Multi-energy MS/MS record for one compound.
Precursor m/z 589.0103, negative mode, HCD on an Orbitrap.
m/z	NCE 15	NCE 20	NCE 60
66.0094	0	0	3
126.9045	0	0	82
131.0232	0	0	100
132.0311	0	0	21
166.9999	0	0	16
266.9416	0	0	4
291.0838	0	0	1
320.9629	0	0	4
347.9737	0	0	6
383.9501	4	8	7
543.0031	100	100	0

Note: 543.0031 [C18H17ClIN6O4-] is the top peak at low CE, replaced by 131.0232 [C5HN5-] once the energy is high.
{"adduct": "[M+HCOO]-", "fragments": "543.0031 C18H17ClIN6O4-; 132.0311 C5H2N5-; 131.0232 C5HN5-; 126.9045 I-", "formula": "C18H18ClIN6O4", "smiles": "C1(O)C(C(=O)NC)OC(n2cnc3c(NCc4cccc(I)c4)nc(Cl)nc32)C1O", "name": "2-Cl-IB-Meca"}
